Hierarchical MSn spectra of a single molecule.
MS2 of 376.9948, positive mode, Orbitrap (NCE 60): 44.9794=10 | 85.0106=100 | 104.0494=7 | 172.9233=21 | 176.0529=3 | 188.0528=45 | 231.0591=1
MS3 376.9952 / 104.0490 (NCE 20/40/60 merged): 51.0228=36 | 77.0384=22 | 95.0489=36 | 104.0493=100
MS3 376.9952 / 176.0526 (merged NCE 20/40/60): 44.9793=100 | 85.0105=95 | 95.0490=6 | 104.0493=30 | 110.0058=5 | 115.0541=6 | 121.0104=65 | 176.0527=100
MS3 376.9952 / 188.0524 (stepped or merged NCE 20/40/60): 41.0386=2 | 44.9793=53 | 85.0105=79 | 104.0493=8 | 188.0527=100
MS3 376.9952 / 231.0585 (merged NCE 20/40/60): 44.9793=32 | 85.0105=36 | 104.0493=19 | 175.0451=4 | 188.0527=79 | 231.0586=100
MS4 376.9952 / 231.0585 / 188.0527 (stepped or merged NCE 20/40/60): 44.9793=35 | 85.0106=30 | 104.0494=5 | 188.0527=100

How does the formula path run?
C16H14BrN2O2S+, minus C9H8BrNO2S gives C7H6N+
C16H14BrN2O2S+, minus C6H4BrNO2 gives C10H10NS+
C16H14BrN2O2S+, minus C5H4BrNO2 gives C11H10NS+
C16H14BrN2O2S+, minus C4H3BrO gives C12H11N2OS+, minus CHNO gives C11H10NS+
1. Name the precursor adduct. [M+H]+
2. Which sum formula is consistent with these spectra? C16H13BrN2O2S
3. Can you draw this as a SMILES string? O=C(NCCc1csc(-c2ccccc2)n1)c1ccc(Br)o1
